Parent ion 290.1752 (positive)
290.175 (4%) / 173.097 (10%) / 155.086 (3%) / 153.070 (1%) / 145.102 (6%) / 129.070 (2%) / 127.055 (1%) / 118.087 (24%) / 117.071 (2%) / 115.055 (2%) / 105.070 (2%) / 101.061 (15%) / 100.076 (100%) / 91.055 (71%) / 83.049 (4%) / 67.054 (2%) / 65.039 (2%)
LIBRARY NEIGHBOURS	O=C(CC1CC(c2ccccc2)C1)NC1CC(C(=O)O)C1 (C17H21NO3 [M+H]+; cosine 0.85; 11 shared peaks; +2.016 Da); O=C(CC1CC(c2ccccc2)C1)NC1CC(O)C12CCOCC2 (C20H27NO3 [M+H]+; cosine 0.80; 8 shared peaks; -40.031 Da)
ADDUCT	[M+H]+
CANDIDATE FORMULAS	C17H23NO3 (+0.4 ppm), C10H23N7OS (-1.9 ppm), C14H24FNO4 (-3.5 ppm), C11H24N5O2P (+4.0 ppm), C12H23F4NO2 (+5.0 ppm); 12 CHNOPSFCl formulas within 10 ppm
FORMULA	C17H23NO3
DIAGNOSTIC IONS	91.055 = benzyl/tropylium
RDBE	7
SMILES	C1C(CC(=O)NC(C)CCC(=O)O)CC1c1ccccc1
INSTRUMENT	Bruker timsTOF Pro 2
COLLISION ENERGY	20/40/60 eV combined
CCS	172.6
